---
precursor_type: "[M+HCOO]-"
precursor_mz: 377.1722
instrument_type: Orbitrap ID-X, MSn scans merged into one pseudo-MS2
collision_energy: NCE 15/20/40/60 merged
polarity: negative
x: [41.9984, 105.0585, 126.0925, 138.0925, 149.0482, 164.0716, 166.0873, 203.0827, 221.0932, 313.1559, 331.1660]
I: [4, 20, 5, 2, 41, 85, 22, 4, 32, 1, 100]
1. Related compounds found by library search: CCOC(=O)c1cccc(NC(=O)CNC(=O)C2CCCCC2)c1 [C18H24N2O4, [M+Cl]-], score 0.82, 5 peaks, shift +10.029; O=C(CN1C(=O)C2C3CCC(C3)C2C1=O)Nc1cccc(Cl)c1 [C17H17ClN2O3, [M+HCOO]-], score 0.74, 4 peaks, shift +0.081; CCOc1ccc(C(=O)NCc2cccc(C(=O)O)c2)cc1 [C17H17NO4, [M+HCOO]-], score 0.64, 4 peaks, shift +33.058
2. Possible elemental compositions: C18H30ClFS (-0.2 ppm), C9H26FN6O4P (+0.8 ppm), C18H24N2O4 (+1.2 ppm), C14H28F3O3P (+3.6 ppm), C21H23F3 (-3.6 ppm); 18 CHNOPSFCl formulas within 5 ppm
3. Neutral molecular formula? C18H24N2O4
4. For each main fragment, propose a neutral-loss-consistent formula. 331.1660 C18H23N2O4-; 221.0932 C11H13N2O3-; 203.0827 C11H11N2O2-; 166.0873 C9H12NO2-; 164.0716 C9H10NO2-; 149.0482 C8H7NO2-; 126.0925 C7H12NO-; 105.0585 C7H7N-
5. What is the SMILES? COC(=O)c1ccc(NC(=O)CNC(=O)C2CCCCC2)c(C)c1
